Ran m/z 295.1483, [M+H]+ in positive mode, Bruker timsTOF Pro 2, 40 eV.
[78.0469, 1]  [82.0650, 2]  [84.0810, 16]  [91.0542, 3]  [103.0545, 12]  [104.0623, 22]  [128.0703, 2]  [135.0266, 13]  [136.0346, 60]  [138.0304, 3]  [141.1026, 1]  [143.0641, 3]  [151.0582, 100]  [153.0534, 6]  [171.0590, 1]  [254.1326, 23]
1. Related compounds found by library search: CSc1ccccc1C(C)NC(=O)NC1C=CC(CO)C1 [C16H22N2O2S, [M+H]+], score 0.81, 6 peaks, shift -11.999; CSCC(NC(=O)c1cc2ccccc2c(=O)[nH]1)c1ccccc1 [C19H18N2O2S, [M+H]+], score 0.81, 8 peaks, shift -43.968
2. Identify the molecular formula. C15H22N2O2S
3. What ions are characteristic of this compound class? 91.0542 = benzyl/tropylium
4. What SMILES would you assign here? CSc1ccc(C(C)NC(=O)N2CCC(C)(O)C2)cc1
5. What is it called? 3-hydroxy-3-methyl-N-[(1R)-1-[4-(methylsulfanyl)phenyl]ethyl]pyrrolidine-1-carboxamide
